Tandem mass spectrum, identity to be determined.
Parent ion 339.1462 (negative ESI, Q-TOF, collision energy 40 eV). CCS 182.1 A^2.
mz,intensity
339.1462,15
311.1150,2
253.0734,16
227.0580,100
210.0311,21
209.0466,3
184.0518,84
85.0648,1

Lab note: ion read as [M-H]-, so M = 339.1462 + 1.0073 = 340.1535 Da.
Elemental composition C18H20N4O3 (-0.2 ppm, RDBE 11), picked from 48 formulas within 10 ppm.
Explained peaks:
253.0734 C13H9N4O2-, loss of C5H10O
227.0580 C11H7N4O2-, loss of C7H12O
210.0311 C11H4N3O2-, loss of C7H15NO
209.0466 C11H5N4O-, loss of C7H14O2
184.0518 C10H6N3O-, loss of C8H13NO2
The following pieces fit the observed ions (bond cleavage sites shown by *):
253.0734 *C(C)NC(=O)c1c[nH]n2c1nc(=O)c1ccccc12
227.0580 *NC(=O)c1c[nH]n2c1nc(=O)c1ccccc12
210.0311 *C(=O)c1c[nH]n2c1nc(=O)c1ccccc12
184.0518 *c1c[nH]n2c1nc(=O)c1ccccc12
Candidate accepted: CC(CC1(O)CCC1)NC(=O)c1c[nH]n2c1nc(=O)c1ccccc12, C18H20N4O3.
